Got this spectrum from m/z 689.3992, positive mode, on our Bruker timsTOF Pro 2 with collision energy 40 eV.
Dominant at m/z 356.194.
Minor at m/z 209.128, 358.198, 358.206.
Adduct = [2M+Na]+
Formula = C18H27N3O3
Fragments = 356.194 C18H27N3NaO3+
Smiles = COC1CCN(C(=O)c2ccc(C3CCCCN3C(C)=O)n2C)C1
Name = 1-(2-{5-[(3R)-3-methoxypyrrolidine-1-carbonyl]-1-methyl-1H-pyrrol-2-yl}piperidin-1-yl)ethan-1-one
